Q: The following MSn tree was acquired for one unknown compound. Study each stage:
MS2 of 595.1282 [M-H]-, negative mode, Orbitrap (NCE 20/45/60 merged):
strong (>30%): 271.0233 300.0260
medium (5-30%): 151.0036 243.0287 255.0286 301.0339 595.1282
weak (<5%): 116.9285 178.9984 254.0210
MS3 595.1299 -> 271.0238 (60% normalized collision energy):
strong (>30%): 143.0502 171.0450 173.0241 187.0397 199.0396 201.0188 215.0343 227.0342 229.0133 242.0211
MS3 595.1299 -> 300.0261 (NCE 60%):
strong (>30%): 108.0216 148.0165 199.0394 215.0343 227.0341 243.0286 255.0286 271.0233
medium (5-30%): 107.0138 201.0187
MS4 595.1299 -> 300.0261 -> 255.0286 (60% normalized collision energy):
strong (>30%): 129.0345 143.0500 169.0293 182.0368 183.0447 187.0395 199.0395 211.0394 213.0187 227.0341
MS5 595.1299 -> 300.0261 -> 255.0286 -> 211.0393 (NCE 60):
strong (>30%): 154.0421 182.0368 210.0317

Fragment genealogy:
C26H27O16- -(C12H20O10)-> C14H7O6-
C26H27O16- -(C11H19O9)-> C15H8O7- -(CHO2)-> C14H7O5- -(CO2)-> C13H7O3-
Q: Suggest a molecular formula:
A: C26H28O16
Q: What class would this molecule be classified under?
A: Phenylpropanoids and polyketides > Flavonoids > Flavonoid glycosides
Q: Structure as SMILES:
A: O=c1c(OC2OC(CO)C(O)C(O)C2OC2OCC(O)(CO)C2O)c(-c2ccc(O)c(O)c2)oc2cc(O)cc(O)c12
